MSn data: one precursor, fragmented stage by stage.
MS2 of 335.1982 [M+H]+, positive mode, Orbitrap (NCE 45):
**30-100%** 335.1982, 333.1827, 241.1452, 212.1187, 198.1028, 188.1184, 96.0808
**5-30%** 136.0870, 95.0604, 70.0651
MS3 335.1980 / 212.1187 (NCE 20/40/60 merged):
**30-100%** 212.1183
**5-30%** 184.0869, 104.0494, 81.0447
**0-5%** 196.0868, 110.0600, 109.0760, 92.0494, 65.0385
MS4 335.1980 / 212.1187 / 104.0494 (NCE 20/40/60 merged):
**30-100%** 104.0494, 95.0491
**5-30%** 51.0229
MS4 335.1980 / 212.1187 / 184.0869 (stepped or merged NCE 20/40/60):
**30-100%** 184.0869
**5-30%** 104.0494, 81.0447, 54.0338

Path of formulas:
C19H23N6+, minus C6H9N3 gives C13H14N3+, minus C2H4 gives C11H10N3+
1. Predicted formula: C19H22N6
2. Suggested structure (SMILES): Cc1ccnc(CN2CCC(c3nc(-c4ccccc4)n[nH]3)CC2)n1
